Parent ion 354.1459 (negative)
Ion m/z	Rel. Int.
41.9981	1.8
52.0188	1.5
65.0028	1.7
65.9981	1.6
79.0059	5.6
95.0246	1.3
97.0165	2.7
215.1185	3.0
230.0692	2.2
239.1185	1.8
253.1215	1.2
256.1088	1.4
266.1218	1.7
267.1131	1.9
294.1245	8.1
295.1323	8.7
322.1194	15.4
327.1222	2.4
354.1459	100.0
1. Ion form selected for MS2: [M-H]-
2. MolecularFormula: C19H21N3O4
3. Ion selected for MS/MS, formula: C19H20N3O4-
4. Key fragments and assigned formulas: 322.1194 C18H16N3O3-, 294.1245 C17H16N3O2-, 79.0059 C4HNO-
5. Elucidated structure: O=C(Cc1cc(=O)n(-c2ccc(C(=O)N3C4CCC3CC4)cc2)[nH]1)OC
6. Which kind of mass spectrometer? Orbitrap ID-X
7. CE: stepped or merged NCE 20/60
